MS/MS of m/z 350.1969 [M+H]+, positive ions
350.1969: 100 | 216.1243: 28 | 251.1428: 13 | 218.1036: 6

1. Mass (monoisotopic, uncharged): 349.1903
2. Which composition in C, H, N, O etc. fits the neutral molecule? C20H23N5O
3. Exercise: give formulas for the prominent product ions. 251.1428 C18H19O+; 218.1036 C10H12N5O+; 216.1243 C11H14N5+
4. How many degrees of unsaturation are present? 12
5. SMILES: CCc1ccc(C2CC(c3ccccc3OC)n3nc(N)nc3N2)cc1
6. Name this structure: 5-(4-ethylphenyl)-7-(2-methoxyphenyl)-4,5,6,7-tetrahydro[1,2,4]triazolo[1,5-a]pyrimidin-2-ylamine
7. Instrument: Orbitrap ID-X
8. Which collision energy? 20% (normalized)
